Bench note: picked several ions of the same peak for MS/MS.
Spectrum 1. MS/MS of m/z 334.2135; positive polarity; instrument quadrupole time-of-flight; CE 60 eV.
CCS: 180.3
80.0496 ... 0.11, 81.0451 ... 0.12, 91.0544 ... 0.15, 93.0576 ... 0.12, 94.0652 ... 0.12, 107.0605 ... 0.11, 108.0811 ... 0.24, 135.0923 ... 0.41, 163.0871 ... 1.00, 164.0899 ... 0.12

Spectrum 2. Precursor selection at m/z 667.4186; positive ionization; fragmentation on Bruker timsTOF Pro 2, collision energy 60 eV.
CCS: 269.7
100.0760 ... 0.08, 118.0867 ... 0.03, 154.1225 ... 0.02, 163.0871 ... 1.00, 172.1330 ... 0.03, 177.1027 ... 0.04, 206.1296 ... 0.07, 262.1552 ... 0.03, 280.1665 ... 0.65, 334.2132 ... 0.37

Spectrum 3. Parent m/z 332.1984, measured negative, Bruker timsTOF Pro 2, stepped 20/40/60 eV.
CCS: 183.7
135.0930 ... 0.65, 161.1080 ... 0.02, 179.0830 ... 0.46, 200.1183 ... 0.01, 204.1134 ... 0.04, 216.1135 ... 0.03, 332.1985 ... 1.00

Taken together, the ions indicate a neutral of 333.2062 from 334.2135 as [M+H]+; 333.2057 from 667.4186 as [2M+H]+; 333.2057 from 332.1984 as [M-H]-.
formula	C18H27N3O3
fragments	from the [2M+H]+ precursor, 334.2132 C18H28N3O3+; 280.1665 C14H22N3O3+; 206.1296 C11H16N3O+; 163.0871 C9H11N2O+; 100.0760 C5H10NO+
smiles	[nH]1nc(C(=O)N2CCOC(COCC3CC3)C2)c2c1CCCCC2
